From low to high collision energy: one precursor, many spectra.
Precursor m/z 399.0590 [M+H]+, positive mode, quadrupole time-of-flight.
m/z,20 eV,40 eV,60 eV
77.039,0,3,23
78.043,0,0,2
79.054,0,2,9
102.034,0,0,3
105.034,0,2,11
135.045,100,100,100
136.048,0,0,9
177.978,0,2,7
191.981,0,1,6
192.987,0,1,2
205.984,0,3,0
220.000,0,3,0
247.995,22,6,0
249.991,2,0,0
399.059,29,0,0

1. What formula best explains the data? C18H14N4O3S2
2. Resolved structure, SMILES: O=C(CSc1nnc2sc3ccccc3n12)NCc1ccc2c(c1)OCO2
